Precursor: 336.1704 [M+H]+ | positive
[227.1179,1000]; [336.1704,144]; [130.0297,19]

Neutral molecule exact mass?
335.1634
Formula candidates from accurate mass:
C10H19F2N9O2 (+0.4 ppm), C20H21N3O2 (-0.8 ppm), C15H22ClN7 (+1.8 ppm), C15H21F4N3O (+3.1 ppm); 18 CHNOPSFCl formulas within 5 ppm
Neutral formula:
C20H21N3O2
Assigned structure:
Cc1cccc(OCC2CCCN(C(=O)c3cccc(C#N)c3)C2)n1
Which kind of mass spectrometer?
Orbitrap ID-X
CE:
NCE 15%
